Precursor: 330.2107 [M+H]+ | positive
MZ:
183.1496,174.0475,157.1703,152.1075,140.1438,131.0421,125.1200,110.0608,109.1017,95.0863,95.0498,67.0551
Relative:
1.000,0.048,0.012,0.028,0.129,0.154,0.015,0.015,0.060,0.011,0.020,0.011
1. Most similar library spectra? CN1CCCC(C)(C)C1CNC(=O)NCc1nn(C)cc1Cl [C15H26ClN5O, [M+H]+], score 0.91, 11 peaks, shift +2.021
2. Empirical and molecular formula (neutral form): C15H25F2N5O
3. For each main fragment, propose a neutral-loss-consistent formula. 183.1496 C10H19N2O+; 140.1438 C9H18N+; 131.0421 C5H5F2N2+
4. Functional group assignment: tertiary amine; urea; piperidine; imidazole
5. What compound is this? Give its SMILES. CN1CCCC(C)(C)C1CNC(=O)NCc1nccn1C(F)F
6. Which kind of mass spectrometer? Bruker timsTOF Pro 2
7. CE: 40 eV
8. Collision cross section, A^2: 174.9
